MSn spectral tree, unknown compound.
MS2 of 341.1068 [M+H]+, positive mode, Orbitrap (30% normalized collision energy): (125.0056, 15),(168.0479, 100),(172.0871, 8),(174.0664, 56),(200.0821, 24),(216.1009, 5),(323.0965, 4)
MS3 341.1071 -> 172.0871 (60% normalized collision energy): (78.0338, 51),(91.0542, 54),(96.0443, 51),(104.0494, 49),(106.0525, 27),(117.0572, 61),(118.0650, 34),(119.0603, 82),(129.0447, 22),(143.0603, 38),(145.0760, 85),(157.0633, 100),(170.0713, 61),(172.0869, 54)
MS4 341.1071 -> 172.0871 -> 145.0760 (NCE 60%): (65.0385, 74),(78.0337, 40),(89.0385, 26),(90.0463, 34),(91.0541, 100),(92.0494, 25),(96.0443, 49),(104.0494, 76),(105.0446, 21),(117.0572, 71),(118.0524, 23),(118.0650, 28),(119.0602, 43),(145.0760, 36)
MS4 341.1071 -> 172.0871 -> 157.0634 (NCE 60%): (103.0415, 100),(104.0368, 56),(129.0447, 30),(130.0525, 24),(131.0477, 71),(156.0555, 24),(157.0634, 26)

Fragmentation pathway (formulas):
C17H17N4O2S+ -(C7H7NO2S)-> C10H10N3+ -(CHN)-> C9H9N2+
C17H17N4O2S+ -(C7H7NO2S)-> C10H10N3+ -(CH3)-> C9H7N3+
formula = C17H16N4O2S
smiles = Cc1csc(C(=O)NCCn2ccn3nc(-c4ccco4)cc23)c1
